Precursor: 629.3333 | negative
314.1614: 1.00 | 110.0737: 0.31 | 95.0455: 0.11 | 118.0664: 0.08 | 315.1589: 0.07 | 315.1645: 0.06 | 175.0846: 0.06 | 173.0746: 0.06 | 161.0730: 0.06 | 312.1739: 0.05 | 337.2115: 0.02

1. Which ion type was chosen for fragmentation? [2M-H]-
2. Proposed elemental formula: C16H21N5O2
3. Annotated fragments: 314.1614 C16H20N5O2-, 118.0664 C8H8N-, 110.0737 C5H8N3-
4. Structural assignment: CNC(=O)c1cccc(NCC(=O)Nc2cc(C)nn2C)c1C
5. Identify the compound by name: 3-({[(1,3-dimethyl-1H-pyrazol-5-yl)carbamoyl]methyl}amino)-N,2-dimethylbenzamide
6. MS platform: Bruker timsTOF Pro 2
7. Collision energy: 60 eV
8. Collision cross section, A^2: 249.8
